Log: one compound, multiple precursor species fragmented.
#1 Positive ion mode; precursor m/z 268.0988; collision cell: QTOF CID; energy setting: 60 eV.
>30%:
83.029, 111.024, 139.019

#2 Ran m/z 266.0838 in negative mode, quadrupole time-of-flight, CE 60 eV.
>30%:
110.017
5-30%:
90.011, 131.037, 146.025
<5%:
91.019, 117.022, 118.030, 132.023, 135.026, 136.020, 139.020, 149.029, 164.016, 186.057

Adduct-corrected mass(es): 267.0915 from 268.0988 as [M+H]+; 267.0911 from 266.0838 as [M-H]-.
FORMULA	C13H14FNO4
FRAGMENTS	from the [M-H]- precursor, 146.025 C8H4NO2-; 136.020 C7H3FNO-; 110.017 C6H3FO-; 91.019 C6H3O-; 90.011 C6H2O-
SMILES	COC(=O)CN(C(=O)c1ccc(O)cc1F)C1CC1
